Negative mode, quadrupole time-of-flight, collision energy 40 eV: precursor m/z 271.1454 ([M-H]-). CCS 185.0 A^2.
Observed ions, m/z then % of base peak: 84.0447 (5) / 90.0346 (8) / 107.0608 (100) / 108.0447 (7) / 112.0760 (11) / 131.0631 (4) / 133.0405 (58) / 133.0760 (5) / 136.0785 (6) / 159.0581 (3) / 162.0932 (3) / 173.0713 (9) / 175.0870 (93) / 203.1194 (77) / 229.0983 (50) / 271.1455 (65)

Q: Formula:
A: C16H20N2O2
Q: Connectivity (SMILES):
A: O=C(Nc1cccc(NC(=O)C2CC2)c1)C1CCCC1
